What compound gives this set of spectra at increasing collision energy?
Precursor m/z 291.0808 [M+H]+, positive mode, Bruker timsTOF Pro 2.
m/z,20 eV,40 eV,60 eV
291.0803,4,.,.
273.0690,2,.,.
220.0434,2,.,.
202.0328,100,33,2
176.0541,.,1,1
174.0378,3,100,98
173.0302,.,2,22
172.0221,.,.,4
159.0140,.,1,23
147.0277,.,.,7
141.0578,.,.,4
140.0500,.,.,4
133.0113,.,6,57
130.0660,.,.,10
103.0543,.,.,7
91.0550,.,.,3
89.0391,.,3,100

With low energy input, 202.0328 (C11H8NOS+) is the prominent product ion; with high energy input, 89.0391 (C7H5+) is.
Chemical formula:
C14H14N2O3S
Best-matching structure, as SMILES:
Cc1nc(-c2cccc(C(=O)NCCC(=O)O)c2)cs1
